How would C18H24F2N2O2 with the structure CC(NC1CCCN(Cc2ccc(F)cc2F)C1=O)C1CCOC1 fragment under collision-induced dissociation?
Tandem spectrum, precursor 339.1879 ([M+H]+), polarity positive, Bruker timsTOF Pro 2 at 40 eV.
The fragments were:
Ion m/z   RA
70.0660   0.052
84.0816   0.078
98.0968   0.055
127.0360  1.000
194.0783  0.056
196.0938  0.381
241.1154  0.060
253.1154  0.073
